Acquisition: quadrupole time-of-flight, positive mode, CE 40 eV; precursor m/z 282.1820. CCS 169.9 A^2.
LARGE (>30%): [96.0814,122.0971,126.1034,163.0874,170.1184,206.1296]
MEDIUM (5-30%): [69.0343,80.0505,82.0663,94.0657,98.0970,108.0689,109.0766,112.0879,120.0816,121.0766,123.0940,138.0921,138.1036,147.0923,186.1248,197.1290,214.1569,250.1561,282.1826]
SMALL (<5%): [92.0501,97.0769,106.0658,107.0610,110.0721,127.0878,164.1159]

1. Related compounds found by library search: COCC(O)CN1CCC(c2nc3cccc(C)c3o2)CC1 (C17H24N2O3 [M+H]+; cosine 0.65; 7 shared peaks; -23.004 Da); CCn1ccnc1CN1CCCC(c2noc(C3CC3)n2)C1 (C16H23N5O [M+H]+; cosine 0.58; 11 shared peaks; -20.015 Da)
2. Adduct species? [M+H]+
3. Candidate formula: C14H23N3O3
4. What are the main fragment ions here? 206.1296 C11H16N3O+; 170.1184 C9H16NO2+; 163.0874 C9H11N2O+
5. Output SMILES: COCC(O)CN1CCC(c2noc(C3CC3)n2)CC1
